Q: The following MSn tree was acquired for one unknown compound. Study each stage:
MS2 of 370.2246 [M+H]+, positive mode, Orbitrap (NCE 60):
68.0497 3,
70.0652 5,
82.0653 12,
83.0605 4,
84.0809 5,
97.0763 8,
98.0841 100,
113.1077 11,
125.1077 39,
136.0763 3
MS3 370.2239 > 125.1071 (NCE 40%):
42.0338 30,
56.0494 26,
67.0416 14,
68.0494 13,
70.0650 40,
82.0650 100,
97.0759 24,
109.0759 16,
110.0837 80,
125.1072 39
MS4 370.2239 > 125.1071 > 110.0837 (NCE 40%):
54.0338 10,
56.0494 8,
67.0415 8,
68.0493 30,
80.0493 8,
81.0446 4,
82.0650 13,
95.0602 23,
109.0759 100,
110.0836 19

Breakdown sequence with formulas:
C20H28N5O2+ -(C13H15N3O2)-> C7H13N2+ -(CH3)-> C6H10N2+
Which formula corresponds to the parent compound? C20H27N5O2. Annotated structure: CC(C(=O)NC1CC1)N1CCN(CCc2nc(-c3ccccc3)no2)CC1.
